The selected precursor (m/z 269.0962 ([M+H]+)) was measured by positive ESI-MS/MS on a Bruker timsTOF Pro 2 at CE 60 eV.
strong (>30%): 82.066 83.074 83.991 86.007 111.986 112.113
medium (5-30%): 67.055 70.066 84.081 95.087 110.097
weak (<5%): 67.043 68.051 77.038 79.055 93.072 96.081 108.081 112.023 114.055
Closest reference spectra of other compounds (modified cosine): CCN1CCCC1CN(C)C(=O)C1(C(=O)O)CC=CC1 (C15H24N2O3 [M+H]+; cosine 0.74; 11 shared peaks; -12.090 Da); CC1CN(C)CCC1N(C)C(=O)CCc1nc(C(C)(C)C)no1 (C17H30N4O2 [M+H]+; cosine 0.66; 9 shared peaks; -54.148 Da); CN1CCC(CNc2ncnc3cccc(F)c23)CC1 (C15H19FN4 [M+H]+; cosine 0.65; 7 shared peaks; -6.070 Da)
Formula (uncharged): C12H16N2O3S
Precursor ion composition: C12H17N2O3S+
Label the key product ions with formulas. 112.113 C7H14N+, 111.986 C4H2NOS+, 86.007 C3H4NS+, 84.081 C5H10N+, 83.991 C3H2NS+, 83.074 C5H9N+, 82.066 C5H8N+, 70.066 C4H8N+
Anyone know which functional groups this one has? carboxylic acid, amide, pyrrolidine, thiazole
Best-matching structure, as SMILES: CCCC1(C(=O)O)CCCN1C(=O)c1cncs1
